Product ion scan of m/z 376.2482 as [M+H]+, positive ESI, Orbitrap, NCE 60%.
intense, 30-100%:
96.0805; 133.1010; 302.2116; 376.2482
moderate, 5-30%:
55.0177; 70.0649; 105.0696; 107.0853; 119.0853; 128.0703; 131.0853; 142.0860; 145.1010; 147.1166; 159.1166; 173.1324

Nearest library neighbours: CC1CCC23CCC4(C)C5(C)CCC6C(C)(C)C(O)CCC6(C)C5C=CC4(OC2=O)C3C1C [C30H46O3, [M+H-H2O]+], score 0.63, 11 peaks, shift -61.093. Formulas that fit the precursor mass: C22H33NO4 (-0.1 ppm), C15H33N7O2S (-1.9 ppm), C15H30F5N5 (-3.2 ppm); 13 CHNOPSFCl formulas within 5 ppm. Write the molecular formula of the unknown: C22H33NO4. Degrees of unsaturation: 7. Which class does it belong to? Stemona alkaloids. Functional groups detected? lactone, tertiary amine, pyrrolidine. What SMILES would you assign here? CCC1C2CCCCN3C(C4CC(C)C(=O)O4)CC(C4C(C)C(=O)OC14)C23. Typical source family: Stemonaceae.
